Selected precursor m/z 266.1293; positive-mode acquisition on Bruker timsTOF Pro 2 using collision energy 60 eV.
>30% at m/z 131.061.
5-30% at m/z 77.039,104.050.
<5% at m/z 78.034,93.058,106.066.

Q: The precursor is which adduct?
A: [M+H]+
Q: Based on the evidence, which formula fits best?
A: C16H15N3O
Q: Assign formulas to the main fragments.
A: 131.061 C8H7N2+; 104.050 C7H6N+; 77.039 C6H5+
Q: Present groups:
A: amide; benzene ring; pyridine
Q: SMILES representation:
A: CN(C(=O)Cc1c[nH]c2ncccc12)c1ccccc1
Q: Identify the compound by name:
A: N-methyl-N-phenyl-2-{1H-pyrrolo[2,3-b]pyridin-3-yl}acetamide
